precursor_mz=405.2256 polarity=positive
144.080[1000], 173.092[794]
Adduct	[M+Na]+
Candidate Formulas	C19H34ClF3N2 (+0.3 ppm), C22H30N4O2 (-1.3 ppm), C15H27FN10O (+2.7 ppm), C19H36F2O3S (+2.8 ppm); 21 CHNOPSFCl formulas within 5 ppm
Formula	C22H30N4O2
Fragments	144.080 C10H10N+
Smiles	COc1ccccc1C1(C(=O)NCc2nnc3n2CCCCC3)CCCCC1
Instrument	Orbitrap ID-X
Collision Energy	60% (normalized)
